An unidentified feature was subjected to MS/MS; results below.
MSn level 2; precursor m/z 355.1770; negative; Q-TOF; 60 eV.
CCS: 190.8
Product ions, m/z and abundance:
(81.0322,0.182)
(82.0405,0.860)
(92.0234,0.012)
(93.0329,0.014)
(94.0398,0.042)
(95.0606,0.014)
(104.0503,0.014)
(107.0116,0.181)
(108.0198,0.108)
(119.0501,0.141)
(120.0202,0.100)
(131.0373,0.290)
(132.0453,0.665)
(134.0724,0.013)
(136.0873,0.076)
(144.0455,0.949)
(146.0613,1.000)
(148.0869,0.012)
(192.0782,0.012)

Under [M-H]-, neutral M equals 355.1770 + 1.0073 = 356.1843 Da.
Candidates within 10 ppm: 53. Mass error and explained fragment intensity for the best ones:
C14H25ClN8O +0.8 ppm, 100%
C13H25N8O2P +1.3 ppm, 100%
C19H24N4O3 -1.6 ppm, 100%
C15H20N10O +6.0 ppm, 100%
Fragment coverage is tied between C19H24N4O3 and C15H20N10O; the assignment is C19H24N4O3 (-1.6 ppm, RDBE 10).
So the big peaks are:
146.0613 C9H8NO-, loss of C10H15N3O2
144.0455 C9H6NO-, loss of C10H17N3O2
132.0453 C8H6NO-, loss of C11H17N3O2
131.0373 C6H3N4-, loss of C13H20O3
119.0501 C8H7O-, loss of C11H16N4O2
108.0198 C4H2N3O-, loss of C15H21NO2
82.0405 C3H4N3-, loss of C16H19NO3
Possible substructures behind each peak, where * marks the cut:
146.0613 *Oc1cccc2c1CCN(*)C2
144.0455 *Oc1cccc2c1CCN(*)C2
108.0198 *C(=O)Nc1ccnn1*
82.0405 *Nc1ccnn1*
The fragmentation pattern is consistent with COc1cccc2c1CCN(C(=O)Nc1ccnn1CC1CCOC1)C2, formula C19H24N4O3.
